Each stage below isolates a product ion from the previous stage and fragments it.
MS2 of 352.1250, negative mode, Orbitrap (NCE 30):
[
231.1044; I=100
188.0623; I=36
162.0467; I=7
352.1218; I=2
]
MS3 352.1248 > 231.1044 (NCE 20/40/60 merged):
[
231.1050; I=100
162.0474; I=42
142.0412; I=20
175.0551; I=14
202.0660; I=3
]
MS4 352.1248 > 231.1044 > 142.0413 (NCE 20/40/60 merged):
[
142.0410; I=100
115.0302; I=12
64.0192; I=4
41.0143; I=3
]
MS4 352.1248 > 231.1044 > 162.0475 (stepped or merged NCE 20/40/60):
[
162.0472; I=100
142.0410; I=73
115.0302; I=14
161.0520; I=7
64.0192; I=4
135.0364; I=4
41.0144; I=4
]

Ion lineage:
C15H19FN5O2S- -(C3H7NO2S)-> C12H12FN4- -(C4H8FN)-> C8H4N3-
C15H19FN5O2S- -(C3H7NO2S)-> C12H12FN4- -(C4H7N)-> C8H5FN3-
- Which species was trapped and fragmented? [M-H]-
- What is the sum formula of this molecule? C15H20FN5O2S
- Suggested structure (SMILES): N1(c2ncnc3c(F)cccc23)CCN(S(=O)(=O)NC(C)C)CC1
